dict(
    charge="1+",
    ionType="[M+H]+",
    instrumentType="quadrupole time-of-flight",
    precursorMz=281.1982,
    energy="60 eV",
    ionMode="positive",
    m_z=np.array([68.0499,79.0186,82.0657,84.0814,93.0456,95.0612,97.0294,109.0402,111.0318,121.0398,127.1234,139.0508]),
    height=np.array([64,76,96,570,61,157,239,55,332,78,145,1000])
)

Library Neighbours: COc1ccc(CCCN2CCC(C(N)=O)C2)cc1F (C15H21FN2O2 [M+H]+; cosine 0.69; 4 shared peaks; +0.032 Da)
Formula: C14H24N4O2
Fragments: 139.0508 C6H7N2O2+; 127.1234 C7H15N2+; 121.0398 C6H5N2O+; 95.0612 C5H7N2+; 93.0456 C5H5N2+; 84.0814 C5H10N+; 82.0657 C5H8N+; 68.0499 C4H6N+
Groups: carboxylic acid, secondary amine, tertiary amine, pyrrolidine, pyrazole
Name: 1-methyl-5-({[4-methyl-1-(propan-2-yl)pyrrolidin-3-yl]amino}methyl)-1H-pyrazole-3-carboxylic acid
Smiles: CC1CN(C(C)C)CC1NCc1cc(C(=O)O)nn1C
